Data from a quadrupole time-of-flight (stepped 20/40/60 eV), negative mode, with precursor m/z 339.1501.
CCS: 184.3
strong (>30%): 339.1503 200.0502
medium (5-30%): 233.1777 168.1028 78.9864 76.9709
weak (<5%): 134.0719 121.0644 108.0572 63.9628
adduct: [M-H]-
formula: C15H24N4O3S
groups: amide; sulfone
smiles: c1(S(=O)(=O)CC(=O)NC2CCCCC2C)nnc(C2CC2)n1C
